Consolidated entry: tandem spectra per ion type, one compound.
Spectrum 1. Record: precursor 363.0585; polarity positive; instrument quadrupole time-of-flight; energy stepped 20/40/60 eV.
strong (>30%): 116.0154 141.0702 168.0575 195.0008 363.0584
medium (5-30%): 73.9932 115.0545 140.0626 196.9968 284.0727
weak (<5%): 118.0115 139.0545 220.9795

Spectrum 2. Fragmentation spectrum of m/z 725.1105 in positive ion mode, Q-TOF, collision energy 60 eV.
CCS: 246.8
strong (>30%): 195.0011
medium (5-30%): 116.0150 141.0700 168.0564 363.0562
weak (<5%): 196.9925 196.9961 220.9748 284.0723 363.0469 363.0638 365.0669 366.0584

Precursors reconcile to 362.0512 from 363.0585 as [M+H]+, 362.0516 from 725.1105 as [2M+H]+.
Empirical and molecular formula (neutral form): C15H14N4O3S2
What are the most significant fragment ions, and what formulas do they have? from the [M+H]+ precursor, 284.0727 C14H12N4OS+, 195.0008 C3H7N4O2S2+, 141.0702 C11H9+, 140.0626 C11H8+, 139.0545 C11H7+
Best-matching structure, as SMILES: CS(=O)(=O)Nc1nnc(NC(=O)Cc2ccc3ccccc3c2)s1
